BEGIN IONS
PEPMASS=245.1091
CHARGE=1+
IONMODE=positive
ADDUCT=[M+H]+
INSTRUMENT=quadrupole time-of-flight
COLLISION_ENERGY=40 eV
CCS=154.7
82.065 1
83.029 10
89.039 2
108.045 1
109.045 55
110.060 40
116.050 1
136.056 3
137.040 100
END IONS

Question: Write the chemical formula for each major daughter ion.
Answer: 137.040 C8H6FO+; 109.045 C7H6F+
Question: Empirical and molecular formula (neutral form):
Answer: C14H13FN2O
Question: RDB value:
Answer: 9
Question: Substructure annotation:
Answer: amide, benzene ring, pyridine, aryl fluoride
Question: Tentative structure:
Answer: c1(C(=O)Nc2ccncc2C)cc(C)ccc1F
